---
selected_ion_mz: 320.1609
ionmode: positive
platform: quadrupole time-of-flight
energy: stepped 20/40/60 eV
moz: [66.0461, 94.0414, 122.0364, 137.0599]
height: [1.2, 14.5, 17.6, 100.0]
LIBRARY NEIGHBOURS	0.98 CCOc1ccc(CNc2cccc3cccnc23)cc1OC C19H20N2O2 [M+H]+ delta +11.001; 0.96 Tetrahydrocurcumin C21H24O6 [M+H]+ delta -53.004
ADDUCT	[M+H]+
FORMULA	C16H21N3O4
SMILES	c1cc(CN(C)C(=O)CCCc2nc(C)no2)cc(O)c1OC
